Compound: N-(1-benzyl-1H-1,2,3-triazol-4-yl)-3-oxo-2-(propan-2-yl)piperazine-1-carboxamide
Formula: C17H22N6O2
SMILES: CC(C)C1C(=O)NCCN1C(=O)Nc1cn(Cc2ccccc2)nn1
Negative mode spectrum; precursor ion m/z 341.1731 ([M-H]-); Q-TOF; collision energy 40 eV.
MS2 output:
82.018 <100.0>,
112.076 <22.3> (C6H10NO-),
116.049 <19.2>,
139.087 <26.1> (C7H11N2O-),
141.103 <30.6> (C7H13N2O-),
143.061 <13.1> (C9H7N2-),
173.073 <6.4>,
254.094 <10.1>
